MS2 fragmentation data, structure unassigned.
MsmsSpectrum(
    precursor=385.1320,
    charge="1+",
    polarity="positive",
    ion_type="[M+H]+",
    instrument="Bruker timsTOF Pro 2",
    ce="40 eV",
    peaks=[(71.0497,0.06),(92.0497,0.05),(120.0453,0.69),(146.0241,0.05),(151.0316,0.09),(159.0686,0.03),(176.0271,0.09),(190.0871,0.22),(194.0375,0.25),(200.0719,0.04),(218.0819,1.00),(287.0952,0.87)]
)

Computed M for [M+H]+: 385.1320 - 1.0073 = 384.1247
There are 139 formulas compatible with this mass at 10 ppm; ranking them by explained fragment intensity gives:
C16H18F2N4O5 +0.5 ppm, 100%
C21H21ClN2O3 +1.7 ppm, 100%
C20H21N2O4P +2.2 ppm, 100%
No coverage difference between C21H21ClN2O3 and C16H18F2N4O5 was observed; formula = C21H21ClN2O3 (+1.7 ppm, RDBE 12).
Annotated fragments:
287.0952 C16H16ClN2O+, loss of C5H6O2
218.0819 C12H12NO3+, loss of C9H10ClN
194.0375 C10H9ClNO+, loss of C11H13NO2
190.0871 C11H12NO2+, loss of C10H10ClNO
176.0271 C10H7ClN+, loss of C11H15NO3
151.0316 C9H8Cl+, loss of C12H14N2O3
120.0453 C7H6NO+, loss of C14H16ClNO2
Explained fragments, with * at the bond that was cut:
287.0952 *Nc1cccc(C(=O)N2CCc3cc(Cl)ccc3C2)c1
218.0819 *C(=O)c1cccc(NC(=O)C2CCCO2)c1
194.0375 *C(=O)N1CCc2cc(Cl)ccc2C1
190.0871 *c1cccc(NC(=O)C2CCCO2)c1
These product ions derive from O=C(Nc1cccc(C(=O)N2CCc3cc(Cl)ccc3C2)c1)C1CCCO1, molecular formula C21H21ClN2O3.
